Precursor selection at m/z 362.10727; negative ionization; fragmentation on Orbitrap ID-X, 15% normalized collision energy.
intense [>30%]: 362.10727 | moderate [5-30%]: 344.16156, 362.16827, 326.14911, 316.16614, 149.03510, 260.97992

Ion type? [M+Cl]-. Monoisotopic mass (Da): 327.1383. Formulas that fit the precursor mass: C15H22ClF4N (+0.5 ppm), C18H18FN3O2 (-1.3 ppm), C12H26ClN3O3S (-1.4 ppm), C10H20ClF2N7O (-2.2 ppm), C13H21F4N3S (-4.2 ppm); 23 CHNOPSFCl formulas within 5 ppm. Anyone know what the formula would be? C18H18FN3O2. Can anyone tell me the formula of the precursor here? C18H18ClFN3O2-. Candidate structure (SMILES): c1ccccc1N1CCCC(NC(=O)Nc2cccc(F)c2)C1=O.
